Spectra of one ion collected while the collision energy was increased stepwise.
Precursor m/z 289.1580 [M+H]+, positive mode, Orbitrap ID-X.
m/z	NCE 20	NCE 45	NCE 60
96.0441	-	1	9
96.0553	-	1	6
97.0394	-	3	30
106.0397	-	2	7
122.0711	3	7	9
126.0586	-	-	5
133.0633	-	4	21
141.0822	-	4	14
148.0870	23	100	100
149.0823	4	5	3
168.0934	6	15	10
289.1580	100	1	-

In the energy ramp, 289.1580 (C14H18FN6+) starts as the base peak and 148.0870 (C8H10N3+) ends as it.
Q: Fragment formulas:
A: 168.0934 C8H11FN3+, 148.0870 C8H10N3+
Q: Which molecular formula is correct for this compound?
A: C14H17FN6
Q: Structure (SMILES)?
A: CCc1ncnc(N2CCN(c3ncccn3)CC2)c1F
